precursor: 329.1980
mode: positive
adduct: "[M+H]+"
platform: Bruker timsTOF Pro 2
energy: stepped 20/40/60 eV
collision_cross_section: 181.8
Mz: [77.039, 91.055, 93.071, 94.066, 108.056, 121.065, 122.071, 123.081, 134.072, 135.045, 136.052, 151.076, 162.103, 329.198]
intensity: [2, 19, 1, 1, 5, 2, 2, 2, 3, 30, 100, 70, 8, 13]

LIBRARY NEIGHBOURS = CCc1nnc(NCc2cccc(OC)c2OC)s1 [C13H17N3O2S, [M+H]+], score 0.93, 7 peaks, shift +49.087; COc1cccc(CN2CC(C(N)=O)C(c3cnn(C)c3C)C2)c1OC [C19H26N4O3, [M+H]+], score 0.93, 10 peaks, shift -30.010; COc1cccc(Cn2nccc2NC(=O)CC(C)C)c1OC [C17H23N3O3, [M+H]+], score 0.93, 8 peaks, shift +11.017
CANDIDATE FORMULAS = C18H24N4O2 (+2.4 ppm), C13H24F4N4O (+6.4 ppm), C17H28O6 (+6.5 ppm); 30 CHNOPSFCl formulas within 10 ppm
FORMULA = C18H24N4O2
FRAGMENTS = 162.103 C9H12N3+; 151.076 C9H11O2+; 135.045 C8H7O2+; 134.072 C7H8N3+; 108.056 C5H6N3+; 91.055 C7H7+
NAME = N-[(2,3-dimethoxyphenyl)methyl]-1-(pyrimidin-2-yl)piperidin-4-amine
SMILES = COc1cccc(CNC2CCN(c3ncccn3)CC2)c1OC
